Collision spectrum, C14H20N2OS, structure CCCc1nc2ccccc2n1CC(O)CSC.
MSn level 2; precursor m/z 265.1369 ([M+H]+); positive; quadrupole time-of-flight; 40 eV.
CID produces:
S >30%:
105.037 [C4H9OS+] 132.069 [C8H8N2+] 161.108 [C10H13N2+]
M 5-30%:
61.011 [C2H5S+] 75.026 [C3H7S+] 87.026 [C4H7S+] 119.061 [C7H7N2+] 131.061 [C8H7N2+] 145.077 [C9H9N2+] 146.084 [C9H10N2+] 159.092 [C10H11N2+]
W <5%:
173.109 [C11H13N2+] 201.138 [C13H17N2+] 203.117 [C12H15N2O+] 265.137 [C14H21N2OS+]
CCS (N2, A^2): 161.9
